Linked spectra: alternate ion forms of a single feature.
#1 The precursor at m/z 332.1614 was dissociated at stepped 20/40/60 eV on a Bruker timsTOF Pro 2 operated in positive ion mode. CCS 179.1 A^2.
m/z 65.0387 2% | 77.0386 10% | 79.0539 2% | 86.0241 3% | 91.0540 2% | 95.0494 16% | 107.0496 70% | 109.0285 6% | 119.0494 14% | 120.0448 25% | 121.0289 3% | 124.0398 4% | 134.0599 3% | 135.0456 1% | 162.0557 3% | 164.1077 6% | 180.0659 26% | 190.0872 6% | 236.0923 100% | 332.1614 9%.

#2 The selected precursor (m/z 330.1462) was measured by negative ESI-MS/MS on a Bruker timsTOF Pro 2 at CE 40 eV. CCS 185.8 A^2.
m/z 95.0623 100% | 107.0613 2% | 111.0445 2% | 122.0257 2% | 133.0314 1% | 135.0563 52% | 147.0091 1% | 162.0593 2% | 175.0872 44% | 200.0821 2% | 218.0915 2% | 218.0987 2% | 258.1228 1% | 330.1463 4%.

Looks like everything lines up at 331.1541 from 332.1614 as [M+H]+, 331.1535 from 330.1462 as [M-H]- neutral.
1. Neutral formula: C17H21N3O4
2. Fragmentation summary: from the [M-H]- precursor, 175.0872 C10H11N2O-, 95.0623 C5H7N2-
3. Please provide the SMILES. Cc1cc(C)n(Cc2ccc(C(=O)NC3(CC(=O)O)CCC3)o2)n1
4. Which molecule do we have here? 2-(1-{5-[(3,5-dimethyl-1H-pyrazol-1-yl)methyl]furan-2-amido}cyclobutyl)acetic acid
